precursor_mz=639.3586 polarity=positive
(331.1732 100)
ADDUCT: [2M+Na]+
FORMULA: C15H24N4O3
RDBE: 6
INSTRUMENT: Bruker timsTOF Pro 2
COLLISION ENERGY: 20/40/60 eV combined
CCS: 266.1
